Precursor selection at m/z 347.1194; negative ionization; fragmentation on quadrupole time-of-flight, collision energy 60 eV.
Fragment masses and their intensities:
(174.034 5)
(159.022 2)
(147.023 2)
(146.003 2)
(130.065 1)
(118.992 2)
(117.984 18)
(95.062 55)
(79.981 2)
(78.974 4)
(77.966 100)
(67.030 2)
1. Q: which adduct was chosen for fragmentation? [M-H]-
2. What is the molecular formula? C16H20N4O3S
3. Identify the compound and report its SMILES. C(CO)(Cc1c[nH]c2ccccc12)NS(=O)(=O)c1cnn(CC)c1
